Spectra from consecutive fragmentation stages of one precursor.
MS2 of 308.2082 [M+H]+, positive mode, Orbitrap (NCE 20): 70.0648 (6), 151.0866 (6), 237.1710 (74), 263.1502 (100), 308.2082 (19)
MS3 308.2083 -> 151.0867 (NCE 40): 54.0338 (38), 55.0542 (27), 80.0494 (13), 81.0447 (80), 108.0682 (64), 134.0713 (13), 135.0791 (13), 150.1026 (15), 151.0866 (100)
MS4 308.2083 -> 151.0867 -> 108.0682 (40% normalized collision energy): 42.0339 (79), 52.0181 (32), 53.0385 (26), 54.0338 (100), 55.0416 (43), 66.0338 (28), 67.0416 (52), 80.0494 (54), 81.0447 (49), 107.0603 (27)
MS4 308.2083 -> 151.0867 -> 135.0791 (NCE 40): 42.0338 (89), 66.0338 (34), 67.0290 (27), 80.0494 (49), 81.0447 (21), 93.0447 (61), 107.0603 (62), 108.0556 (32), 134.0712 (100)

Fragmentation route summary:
C15H26N5O2+ -(C7H15N3O)-> C8H11N2O+ -(C2H3O)-> C6H8N2+
Formula: C15H25N5O2
Smiles: CCNC(=O)N1CCC(NC(=O)c2cc(C(C)C)nn2C)C1
